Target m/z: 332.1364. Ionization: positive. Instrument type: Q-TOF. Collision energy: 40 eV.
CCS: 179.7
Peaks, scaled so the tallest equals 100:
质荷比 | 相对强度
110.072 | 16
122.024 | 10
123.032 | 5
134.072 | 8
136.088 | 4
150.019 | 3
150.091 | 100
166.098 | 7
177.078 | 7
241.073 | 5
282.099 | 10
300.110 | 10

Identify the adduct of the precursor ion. [M+H]+
Deduce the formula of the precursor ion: C15H18N5O4+
Which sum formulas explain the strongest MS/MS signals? 300.110 C14H14N5O3+; 282.099 C14H12N5O2+; 134.072 C7H8N3+; 122.024 C6H4NO2+; 110.072 C5H8N3+
Note: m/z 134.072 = C7H8N3+
Suggest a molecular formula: C15H17N5O4
Propose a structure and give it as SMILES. COCc1nc2n(n1)CCCC2NC(=O)c1ccc(C(=O)O)cn1
